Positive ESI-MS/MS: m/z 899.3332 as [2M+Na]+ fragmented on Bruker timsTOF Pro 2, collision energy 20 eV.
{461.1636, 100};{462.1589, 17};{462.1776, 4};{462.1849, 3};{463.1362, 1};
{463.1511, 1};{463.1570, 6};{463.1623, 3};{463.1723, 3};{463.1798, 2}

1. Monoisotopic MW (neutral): 438.1726
2. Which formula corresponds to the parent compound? C23H26N4O3S
3. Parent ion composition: C46H52N8NaO6S2+
